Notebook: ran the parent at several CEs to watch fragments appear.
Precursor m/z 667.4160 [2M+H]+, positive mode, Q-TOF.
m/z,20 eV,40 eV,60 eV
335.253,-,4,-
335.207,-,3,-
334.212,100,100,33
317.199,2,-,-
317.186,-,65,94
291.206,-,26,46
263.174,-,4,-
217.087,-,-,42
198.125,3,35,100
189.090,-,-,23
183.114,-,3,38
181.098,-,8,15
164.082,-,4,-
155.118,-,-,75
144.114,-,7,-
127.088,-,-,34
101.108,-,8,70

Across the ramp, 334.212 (C18H28N3O3+) is the base peak at the low end and 198.125 (C9H16N3O2+) at the high end.
1. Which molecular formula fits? C18H27N3O3
2. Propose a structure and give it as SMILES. c1(C)cc(C)c(C)c(OCCC(=O)N2CCCN(C(N)=O)CC2)c1
